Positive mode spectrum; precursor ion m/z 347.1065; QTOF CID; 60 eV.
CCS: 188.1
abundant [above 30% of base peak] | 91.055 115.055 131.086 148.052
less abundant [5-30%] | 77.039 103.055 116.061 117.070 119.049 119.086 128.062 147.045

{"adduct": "[M+H]+", "formula": "C17H18N2O4S", "precursor_ion": "C17H19N2O4S+", "diagnostic_ions": "77.039 = phenyl", "groups": "methoxy; benzene ring", "smiles": "C(C)(OC)c1nsc(Oc2ccc3c(CCC)cc(=O)oc3c2)n1", "name": "7-{[3-(1-methoxyethyl)-1,2,4-thiadiazol-5-yl]oxy}-4-propyl-2H-chromen-2-one"}
